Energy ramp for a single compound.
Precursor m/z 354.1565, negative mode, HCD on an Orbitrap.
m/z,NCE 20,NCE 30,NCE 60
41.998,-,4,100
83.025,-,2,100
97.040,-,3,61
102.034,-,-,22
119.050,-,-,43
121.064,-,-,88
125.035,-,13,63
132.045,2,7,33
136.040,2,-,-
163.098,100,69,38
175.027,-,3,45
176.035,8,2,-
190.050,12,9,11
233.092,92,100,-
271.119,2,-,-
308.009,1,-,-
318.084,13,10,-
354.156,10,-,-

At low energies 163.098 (C8H11N4-) dominates the spectrum; 41.998 (CNO-) does so at high energies.
Adduct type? [M-H]-
Molecular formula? C18H21N5O3
Best-matching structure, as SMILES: N1(C(=O)CNC(=O)c2ccccc2OC)CCn2c(nnc2C2CC2)C1
